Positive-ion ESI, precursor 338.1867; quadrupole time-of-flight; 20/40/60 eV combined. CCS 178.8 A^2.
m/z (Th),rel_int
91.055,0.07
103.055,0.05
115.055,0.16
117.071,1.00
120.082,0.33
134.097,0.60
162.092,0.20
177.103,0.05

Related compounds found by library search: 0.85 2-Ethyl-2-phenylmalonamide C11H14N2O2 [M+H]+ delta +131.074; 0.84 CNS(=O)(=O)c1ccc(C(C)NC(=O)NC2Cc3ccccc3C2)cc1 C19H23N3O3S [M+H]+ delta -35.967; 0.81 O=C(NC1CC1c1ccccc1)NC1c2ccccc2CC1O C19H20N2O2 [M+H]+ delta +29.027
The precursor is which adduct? [M+H]+
What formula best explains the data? C20H23N3O2
Molecular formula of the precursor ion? C20H24N3O2+
Note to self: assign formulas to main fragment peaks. 134.097 C9H12N+; 120.082 C8H10N+; 117.071 C9H9+
Give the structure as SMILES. CC(=O)Nc1cccc(C(C)NC(=O)NC2Cc3ccccc3C2)c1
